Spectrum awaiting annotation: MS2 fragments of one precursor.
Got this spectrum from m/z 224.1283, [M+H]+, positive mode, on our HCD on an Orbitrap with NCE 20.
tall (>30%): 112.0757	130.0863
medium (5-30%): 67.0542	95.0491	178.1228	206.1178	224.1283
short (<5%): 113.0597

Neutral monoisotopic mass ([M+H]+): 224.1283 - 1.0073 = 223.1210 Da
We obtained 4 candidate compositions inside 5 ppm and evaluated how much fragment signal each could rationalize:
C12H17NO3 +0.8 ppm, 100%
C10H19F2NS +1.8 ppm, 13%
C9H18FNO4 -4.3 ppm, 17%
Taking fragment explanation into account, C12H17NO3 ranks highest (+0.8 ppm; RDBE 5).
Breaking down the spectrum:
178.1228 C11H16NO+, loss of formic acid (or H2O + CO) (CH2O2)
130.0863 C6H12NO2+, loss of C6H6O
112.0757 C6H10NO+, loss of C6H8O2
95.0491 C6H7O+, loss of C6H11NO2
67.0542 C5H7+, loss of C7H11NO3
It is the C12H17NO3 compound drawn as O=C(O)C1CCC(NC(=O)C2CC=CC2)C1.
